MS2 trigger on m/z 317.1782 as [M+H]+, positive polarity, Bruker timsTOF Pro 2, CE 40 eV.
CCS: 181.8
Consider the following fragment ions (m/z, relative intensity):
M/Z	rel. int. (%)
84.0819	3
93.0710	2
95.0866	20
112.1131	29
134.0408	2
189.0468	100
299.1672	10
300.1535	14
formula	C17H21FN4O
smiles	CC(N)C1CCCCN1C(=O)c1ccn(-c2cccc(F)c2)n1
